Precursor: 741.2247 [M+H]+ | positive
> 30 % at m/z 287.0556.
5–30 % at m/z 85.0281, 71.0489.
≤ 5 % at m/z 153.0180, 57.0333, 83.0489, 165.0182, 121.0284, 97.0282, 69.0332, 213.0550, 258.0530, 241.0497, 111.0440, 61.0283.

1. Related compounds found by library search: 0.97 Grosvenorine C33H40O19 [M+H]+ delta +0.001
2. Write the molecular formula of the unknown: C33H40O19
3. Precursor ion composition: C33H41O19+
4. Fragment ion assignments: 287.0556 C15H11O6+; 153.0180 C7H5O4+; 85.0281 C4H5O2+; 71.0489 C4H7O+
5. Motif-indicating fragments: 153.0180 = flavonoid A-ring RDA ion (1,3A+)
6. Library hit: Clitorin
7. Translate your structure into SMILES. CC1OC(OCC2OC(Oc3c(-c4ccc(O)cc4)oc4cc(O)cc(O)c4c3=O)C(OC3OC(C)C(O)C(O)C3O)C(O)C2O)C(O)C(O)C1O
8. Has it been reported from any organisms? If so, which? Lysimachia nummularia, Lysimachia fortunei and others
9. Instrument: Orbitrap ID-X
10. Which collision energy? NCE 60%
